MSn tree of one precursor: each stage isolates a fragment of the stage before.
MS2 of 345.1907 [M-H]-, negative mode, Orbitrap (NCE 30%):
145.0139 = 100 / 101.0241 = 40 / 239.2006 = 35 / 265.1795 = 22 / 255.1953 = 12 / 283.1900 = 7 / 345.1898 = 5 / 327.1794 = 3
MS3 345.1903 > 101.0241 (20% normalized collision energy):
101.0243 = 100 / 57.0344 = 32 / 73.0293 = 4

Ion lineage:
C17H29O7- -(C13H24O4)-> C4H5O3-
Q: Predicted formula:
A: C17H30O7
Q: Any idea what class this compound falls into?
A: Organic acids and derivatives > Carboxylic acids and derivatives > Tricarboxylic acids and derivatives
Q: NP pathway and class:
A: Fatty acids / Fatty Acids and Conjugates
Q: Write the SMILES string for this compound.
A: CCCCCCCCCCC(C(=O)O)C(O)(CCC(=O)O)C(=O)O
Q: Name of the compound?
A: (3S,4S)-3-hydroxytetradecane-1,3,4-tricarboxylic acid
Q: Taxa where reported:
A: Artemisia granatensis
